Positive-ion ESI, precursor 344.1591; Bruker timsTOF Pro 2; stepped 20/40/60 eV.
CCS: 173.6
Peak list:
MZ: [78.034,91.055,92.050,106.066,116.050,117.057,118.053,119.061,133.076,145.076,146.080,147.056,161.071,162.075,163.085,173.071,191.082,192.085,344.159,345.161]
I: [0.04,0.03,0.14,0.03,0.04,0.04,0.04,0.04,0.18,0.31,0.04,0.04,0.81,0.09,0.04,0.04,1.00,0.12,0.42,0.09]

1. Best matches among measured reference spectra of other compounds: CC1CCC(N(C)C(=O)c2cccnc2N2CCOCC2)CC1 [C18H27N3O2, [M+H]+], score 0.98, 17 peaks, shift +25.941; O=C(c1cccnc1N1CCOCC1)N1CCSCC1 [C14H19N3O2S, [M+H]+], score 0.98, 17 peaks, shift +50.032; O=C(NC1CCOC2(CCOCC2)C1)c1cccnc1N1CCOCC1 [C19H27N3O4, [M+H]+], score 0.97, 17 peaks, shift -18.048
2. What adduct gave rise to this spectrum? [M+H]+
3. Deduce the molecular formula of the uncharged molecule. C16H20F3N3O2
4. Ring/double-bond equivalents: 7
5. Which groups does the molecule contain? amide; pyridine; piperidine; morpholine; trifluoromethyl
6. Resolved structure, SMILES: O=C(c1cccnc1N1CCOCC1)N1CCCC(C(F)(F)F)C1
